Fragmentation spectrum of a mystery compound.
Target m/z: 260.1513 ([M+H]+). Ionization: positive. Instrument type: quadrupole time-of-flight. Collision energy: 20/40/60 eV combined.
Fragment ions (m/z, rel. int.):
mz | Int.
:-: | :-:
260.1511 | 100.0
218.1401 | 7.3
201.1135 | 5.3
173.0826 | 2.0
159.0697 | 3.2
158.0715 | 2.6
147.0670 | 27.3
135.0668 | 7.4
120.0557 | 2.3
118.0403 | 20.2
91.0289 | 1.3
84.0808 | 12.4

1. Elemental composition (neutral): C13H17N5O
2. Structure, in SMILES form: CC(=O)N1CCC(CNc2ncnc3[nH]ccc23)C1
